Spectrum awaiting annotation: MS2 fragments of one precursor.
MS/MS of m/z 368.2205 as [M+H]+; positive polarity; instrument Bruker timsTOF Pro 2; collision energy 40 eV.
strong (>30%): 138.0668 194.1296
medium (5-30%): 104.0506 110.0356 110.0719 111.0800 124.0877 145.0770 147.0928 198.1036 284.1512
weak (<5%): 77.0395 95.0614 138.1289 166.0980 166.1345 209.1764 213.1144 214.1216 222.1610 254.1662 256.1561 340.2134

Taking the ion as [M+H]+, the neutral mass is 368.2205 - 1.0073 = 367.2132 Da.
35 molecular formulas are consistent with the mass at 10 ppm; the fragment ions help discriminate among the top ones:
C16H26FN7O2 +0.1 ppm, 89%
C19H25N7O +3.2 ppm, 100%
C18H29N3O5 +6.8 ppm, 95%
On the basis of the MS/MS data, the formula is C19H25N7O (+3.2 ppm; 11 rings and double bonds).
Fragments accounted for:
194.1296 C10H16N3O+, loss of C9H10N4
147.0928 C9H11N2+, loss of C10H15N5O
138.0668 C6H8N3O+, loss of C13H18N4
124.0877 C6H10N3+, loss of C13H16N4O
104.0506 C7H6N+, loss of C12H20N6O
Assign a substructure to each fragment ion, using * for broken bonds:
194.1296 *C(=O)Nc1cnn(CC(C)C)c1CC
138.0668 *C(=O)Nc1cnn(*)c1CC
124.0877 *Cn1ncc(N*)c1CC
Structure: CCc1c(NC(=O)C(C)n2nnc(-c3ccccc3)n2)cnn1CC(C)C (C19H25N7O).
